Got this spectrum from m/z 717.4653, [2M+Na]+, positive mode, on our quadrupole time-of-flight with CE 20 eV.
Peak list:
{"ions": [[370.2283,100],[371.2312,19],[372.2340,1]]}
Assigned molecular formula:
C17H31F2N3O2
